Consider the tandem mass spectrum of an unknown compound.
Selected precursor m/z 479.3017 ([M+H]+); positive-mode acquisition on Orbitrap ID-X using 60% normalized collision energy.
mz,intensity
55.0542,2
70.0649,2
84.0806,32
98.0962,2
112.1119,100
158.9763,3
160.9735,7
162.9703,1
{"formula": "C28H38N4O3", "smiles": "COc1cc2c(NC3CCN(C)CC3)cc(-c3ccc(C)o3)nc2cc1OCCCN1CCCC1"}
